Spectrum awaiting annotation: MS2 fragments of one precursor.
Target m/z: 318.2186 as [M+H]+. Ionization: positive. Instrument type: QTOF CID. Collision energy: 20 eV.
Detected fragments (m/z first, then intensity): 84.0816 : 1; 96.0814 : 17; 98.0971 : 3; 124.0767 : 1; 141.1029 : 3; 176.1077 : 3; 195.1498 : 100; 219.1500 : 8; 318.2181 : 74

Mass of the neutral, [M+H]+ basis: 318.2186 - 1.0073 = 317.2113 Da
13 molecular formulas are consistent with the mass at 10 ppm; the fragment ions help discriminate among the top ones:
C15H28FN3O3 -0.5 ppm, 90%
C18H27N3O2 +3.1 ppm, 98%
C11H24FN9O +8.0 ppm, 96%
Looks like C18H27N3O2 is the answer: fragments fit, +3.1 ppm, RDBE 7.
Working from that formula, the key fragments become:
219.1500 C13H19N2O+, loss of C5H9NO
195.1498 C11H19N2O+, loss of C7H9NO
176.1077 C11H14NO+, loss of C7H14N2O
96.0814 C6H10N+, loss of C12H18N2O2
Proposed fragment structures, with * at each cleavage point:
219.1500 *CN1CCC(Nc2ccccc2OC)CC1
195.1498 *C1CCN(CC(=O)N2CCCC2)CC1
96.0814 *CN1CCC(*)CC1
Identified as COc1ccccc1NC1CCN(CC(=O)N2CCCC2)CC1 (molecular formula C18H27N3O2).
